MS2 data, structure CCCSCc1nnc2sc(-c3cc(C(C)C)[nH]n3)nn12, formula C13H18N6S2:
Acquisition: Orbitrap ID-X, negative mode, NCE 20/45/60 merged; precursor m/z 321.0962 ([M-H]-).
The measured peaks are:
medium (5-30%): [57.975, 118.040, 119.048, 133.051, 148.075, 246.069 [C10H10N6S-]]
tall (above 30% of base peak): [134.072, 321.096 [C13H17N6S2-]]
